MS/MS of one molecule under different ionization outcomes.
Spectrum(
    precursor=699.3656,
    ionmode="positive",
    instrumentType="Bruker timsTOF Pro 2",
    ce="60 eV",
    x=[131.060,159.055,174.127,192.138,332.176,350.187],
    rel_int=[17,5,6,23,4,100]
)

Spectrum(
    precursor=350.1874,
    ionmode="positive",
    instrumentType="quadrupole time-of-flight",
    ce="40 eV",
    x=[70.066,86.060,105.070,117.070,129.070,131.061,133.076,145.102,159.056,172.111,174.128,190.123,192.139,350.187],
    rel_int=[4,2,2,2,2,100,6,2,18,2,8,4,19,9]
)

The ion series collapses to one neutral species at 349.1792 from 699.3656 as [2M+H]+; 349.1801 from 350.1874 as [M+H]+.
FORMULA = C21H23N3O2
FRAGMENTS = from the [2M+H]+ precursor, 350.187 C21H24N3O2+, 192.138 C12H18NO+, 174.127 C12H16N+, 159.055 C9H7N2O+, 131.060 C8H7N2+
SMILES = O=C(Cc1c[nH]c2ncccc12)N1CCC(c2ccccc2)C(CO)C1
